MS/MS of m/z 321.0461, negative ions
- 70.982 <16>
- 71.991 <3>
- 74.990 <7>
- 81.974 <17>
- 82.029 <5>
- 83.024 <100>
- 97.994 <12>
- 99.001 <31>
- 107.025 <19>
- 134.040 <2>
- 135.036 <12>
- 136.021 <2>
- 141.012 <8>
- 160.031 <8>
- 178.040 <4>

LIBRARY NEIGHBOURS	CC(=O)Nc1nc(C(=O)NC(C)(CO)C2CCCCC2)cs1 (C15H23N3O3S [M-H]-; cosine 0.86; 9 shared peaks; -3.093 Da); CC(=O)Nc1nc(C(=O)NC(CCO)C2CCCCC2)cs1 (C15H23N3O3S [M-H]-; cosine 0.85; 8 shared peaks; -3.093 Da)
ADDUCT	[M-H]-
FORMULA	C13H11FN4O3S
SMILES	CC(=O)Nc1nc(C(=O)Nc2ccc(F)c(C(N)=O)c2)cs1
INSTRUMENT	Bruker timsTOF Pro 2
COLLISION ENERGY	60 eV
CCS	176.6
